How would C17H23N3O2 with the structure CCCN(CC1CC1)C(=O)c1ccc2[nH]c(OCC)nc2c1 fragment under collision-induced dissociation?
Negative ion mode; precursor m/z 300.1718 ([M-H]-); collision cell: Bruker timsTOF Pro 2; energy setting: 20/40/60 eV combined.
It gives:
131.0256;9 = C7H3N2O- | 132.0331;37 = C7H4N2O- | 145.0413;6 = C8H5N2O- | 146.0483;3 = C8H6N2O- | 159.0441;2 | 159.0560;2 = C9H7N2O- | 160.0277;3 = C8H4N2O2- | 188.0470;13 | 200.0470;3 = C10H6N3O2- | 202.0622;4 = C10H8N3O2- | 216.0789;3 = C11H10N3O2- | 230.0939;13 = C12H12N3O2- | 242.0941;8 = C13H12N3O2- | 271.1335;28 = C15H17N3O2- | 272.1414;91 = C15H18N3O2- | 300.1723;100 = C17H22N3O2-
CCS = 181.2
